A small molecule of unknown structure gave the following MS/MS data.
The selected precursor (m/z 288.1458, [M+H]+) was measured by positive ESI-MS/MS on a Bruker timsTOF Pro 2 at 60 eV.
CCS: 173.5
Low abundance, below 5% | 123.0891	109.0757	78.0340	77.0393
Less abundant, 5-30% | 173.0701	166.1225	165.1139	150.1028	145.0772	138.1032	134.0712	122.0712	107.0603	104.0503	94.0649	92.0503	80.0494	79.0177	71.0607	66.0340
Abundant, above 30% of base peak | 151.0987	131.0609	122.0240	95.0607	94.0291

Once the [M+H]+ adduct is accounted for, M = 288.1458 - 1.0073 = 287.1385 Da.
Note: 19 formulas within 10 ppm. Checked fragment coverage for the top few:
C14H17N5O2 +1.0 ppm, 100%
C11H18FN5O3 -2.9 ppm, 82%
C9H18ClN9 +4.0 ppm, 76%
C12H16F3N5 +9.6 ppm, 84%
m/z 122.0240 is explained by C14H17N5O2 as C6H4NO2+; no subformula of C12H16F3N5 matches it.
Scoring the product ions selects C14H17N5O2 (mass error +1.0 ppm, RDBE 9).
Interpreting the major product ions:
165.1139 C8H13N4+, loss of C6H5NO2
151.0987 C7H11N4+, loss of C7H7NO2
134.0712 C7H8N3+, loss of C7H10N2O2
131.0609 C8H7N2+, loss of C6H11N3O2
122.0240 C6H4NO2+, loss of C8H14N4
95.0607 C5H7N2+, loss of C9H11N3O2
94.0291 C5H4NO+, loss of C9H14N4O
92.0503 C6H6N+, loss of C8H12N4O2
66.0340 C4H4N+, loss of C10H14N4O2
Possible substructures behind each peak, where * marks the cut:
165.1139 *NCc1cc(C)nc(N(C)C)n1
134.0712 *c1cc(C)nc(N(C)C)n1
122.0240 *C(=O)c1ccc(O)nc1
95.0607 *c1cc(C)nc(*)n1
Annotation: Cc1cc(CNC(=O)c2ccc(O)nc2)nc(N(C)C)n1, C14H17N5O2
